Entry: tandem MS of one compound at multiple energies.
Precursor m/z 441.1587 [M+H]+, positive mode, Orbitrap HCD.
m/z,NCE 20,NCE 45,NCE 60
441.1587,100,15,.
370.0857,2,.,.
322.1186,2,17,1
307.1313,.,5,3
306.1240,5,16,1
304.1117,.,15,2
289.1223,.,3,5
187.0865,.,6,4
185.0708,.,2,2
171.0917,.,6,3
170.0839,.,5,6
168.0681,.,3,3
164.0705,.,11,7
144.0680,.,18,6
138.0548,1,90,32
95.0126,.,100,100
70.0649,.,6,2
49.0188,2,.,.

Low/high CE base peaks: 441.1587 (C22H25N4O4S+) / 95.0126 (C5H3O2+).
1. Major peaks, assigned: 306.1240 C18H16N3O2+, 304.1117 C15H18N3O2S+, 164.0705 C9H10NO2+, 144.0680 C9H8N2+, 138.0548 C7H8NO2+, 95.0126 C5H3O2+
2. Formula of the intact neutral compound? C22H24N4O4S
3. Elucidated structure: O=C(c1ccco1)N1CCN(c2ccc3cc(S(=O)(=O)N4CCCC4)ccc3n2)CC1
4. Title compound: 2-[4-(FURAN-2-CARBONYL)PIPERAZIN-1-YL]-6-(PYRROLIDINE-1-SULFONYL)QUINOLINE
